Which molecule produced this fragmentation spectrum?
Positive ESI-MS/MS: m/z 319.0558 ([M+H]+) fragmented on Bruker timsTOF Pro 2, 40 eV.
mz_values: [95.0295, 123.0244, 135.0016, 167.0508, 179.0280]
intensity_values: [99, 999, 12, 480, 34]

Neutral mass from [M+H]+: 319.0558 - 1.0073 = 318.0485 Da.
The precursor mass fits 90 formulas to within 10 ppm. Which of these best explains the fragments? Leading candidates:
C15H9ClF2N4 +0.4 ppm, 100%
C10H6F4N6O2 -1.0 ppm, 100%
C15H11FN2O3S +3.4 ppm, 100%
Both C15H11FN2O3S and C15H9ClF2N4 account for the product ions equally. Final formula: C15H11FN2O3S (+3.4 ppm, RDBE 11).
The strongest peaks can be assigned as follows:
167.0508 C9H8FO2+, loss of C6H4N2OS
123.0244 C7H4FO+, loss of C8H8N2O2S
95.0295 C6H4F+, loss of C9H8N2O3S
On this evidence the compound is 2-{4-oxo-3H,4H-thieno[3,2-d]pyrimidin-3-yl}ethyl 4-fluorobenzoate (C15H11FN2O3S), SMILES c1cc(C(=O)OCCn2cnc3ccsc3c2=O)ccc1F.
